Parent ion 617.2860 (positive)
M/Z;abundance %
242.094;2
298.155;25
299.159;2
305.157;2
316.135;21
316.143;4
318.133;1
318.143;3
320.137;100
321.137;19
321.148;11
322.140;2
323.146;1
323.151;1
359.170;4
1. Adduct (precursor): [2M+Na]+
2. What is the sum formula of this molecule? C17H19N3O2
3. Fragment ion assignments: 320.137 C17H19N3NaO2+
4. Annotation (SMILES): N(C(=O)c1cccc(OC)c1)c1cc(C#N)cn1C(C)(C)C
5. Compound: N-(1-tert-butyl-4-cyano-1H-pyrrol-2-yl)-3-methoxybenzamide
6. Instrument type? Bruker timsTOF Pro 2
7. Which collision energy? 20 eV
8. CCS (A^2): 257.1
